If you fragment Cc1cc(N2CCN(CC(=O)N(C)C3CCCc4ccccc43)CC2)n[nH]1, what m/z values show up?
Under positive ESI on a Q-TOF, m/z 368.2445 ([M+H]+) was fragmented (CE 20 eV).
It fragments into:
peakList:
- {mz: 131.0860, int: 218, label: "C10H11+"}
- {mz: 179.1295, int: 227, label: "C9H15N4+"}
- {mz: 236.1509, int: 45, label: "C11H18N5O+"}
- {mz: 238.1667, int: 999, label: "C11H20N5O+"}
- {mz: 368.2450, int: 581, label: "C21H30N5O+"}
CCS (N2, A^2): 196.2
